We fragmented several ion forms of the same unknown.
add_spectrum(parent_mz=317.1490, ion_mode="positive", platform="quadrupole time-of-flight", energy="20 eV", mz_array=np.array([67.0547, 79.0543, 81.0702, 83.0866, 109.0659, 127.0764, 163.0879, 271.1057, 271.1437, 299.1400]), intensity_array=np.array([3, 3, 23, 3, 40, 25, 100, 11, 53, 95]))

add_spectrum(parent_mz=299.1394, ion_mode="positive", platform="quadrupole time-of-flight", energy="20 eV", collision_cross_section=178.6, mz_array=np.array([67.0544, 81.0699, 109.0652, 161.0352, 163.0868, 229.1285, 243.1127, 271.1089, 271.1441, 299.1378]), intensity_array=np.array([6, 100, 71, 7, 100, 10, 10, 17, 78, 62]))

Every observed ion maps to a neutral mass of 316.1417 from 317.1490 as [M+H]+, 316.1427 from 299.1394 as [M+H-H2O]+.
Question: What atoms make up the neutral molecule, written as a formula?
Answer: C17H20N2O4
Question: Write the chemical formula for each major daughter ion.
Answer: from the [M+H]+ precursor, 299.1400 C17H19N2O3+; 271.1437 C16H19N2O2+; 163.0879 C9H11N2O+; 127.0764 C7H11O2+; 109.0659 C7H9O+
Question: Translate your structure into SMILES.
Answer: CCOc1ccc(C#N)cc1NC(=O)CC1(C(=O)O)CCCC1
